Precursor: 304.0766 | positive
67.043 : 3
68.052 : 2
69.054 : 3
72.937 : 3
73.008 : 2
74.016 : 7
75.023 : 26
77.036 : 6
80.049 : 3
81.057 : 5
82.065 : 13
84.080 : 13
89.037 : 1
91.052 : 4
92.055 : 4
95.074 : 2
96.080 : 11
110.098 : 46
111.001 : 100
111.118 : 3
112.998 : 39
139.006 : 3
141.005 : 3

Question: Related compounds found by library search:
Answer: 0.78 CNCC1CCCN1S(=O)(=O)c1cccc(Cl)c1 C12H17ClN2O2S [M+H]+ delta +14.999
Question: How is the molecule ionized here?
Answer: [M+H]+
Question: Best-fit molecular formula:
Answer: C13H18ClNO3S
Question: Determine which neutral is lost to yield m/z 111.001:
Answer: C7H15NO3S
Question: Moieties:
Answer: alcohol; sulfonamide; benzene ring; piperidine; aryl chloride
Question: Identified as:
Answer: 1-[1-(3-chlorobenzenesulfonyl)piperidin-2-yl]ethan-1-ol
Question: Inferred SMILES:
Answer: CC(O)C1CCCCN1S(=O)(=O)c1cccc(Cl)c1
Question: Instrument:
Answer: Bruker timsTOF Pro 2
Question: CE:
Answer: 60 eV
Question: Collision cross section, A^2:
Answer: 160.6
